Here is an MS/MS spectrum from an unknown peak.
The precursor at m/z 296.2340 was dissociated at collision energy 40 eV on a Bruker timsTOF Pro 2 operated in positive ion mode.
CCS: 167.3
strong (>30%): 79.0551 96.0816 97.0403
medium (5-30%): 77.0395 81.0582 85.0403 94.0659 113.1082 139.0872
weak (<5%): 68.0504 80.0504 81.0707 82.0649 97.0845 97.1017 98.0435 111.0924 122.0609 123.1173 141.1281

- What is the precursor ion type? [M+H]+
- Mass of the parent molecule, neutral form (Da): 295.2260
- Precursor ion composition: C16H30N3O2+
- Dominant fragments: 139.0872 C7H11N2O+; 97.0403 C4H5N2O+; 96.0816 C6H10N+; 79.0551 C6H7+; 77.0395 C6H5+
- Annotate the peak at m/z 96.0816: C6H10N+
- Neutral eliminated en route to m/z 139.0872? C9H19NO
- Which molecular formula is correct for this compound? C16H29N3O2
- How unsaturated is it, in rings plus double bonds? 4
- What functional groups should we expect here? primary amine; urea; pyrrolidine
- In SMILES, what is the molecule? CC(C)(CNC(=O)N1CC2CCC2(N)C1)C1CCOCC1
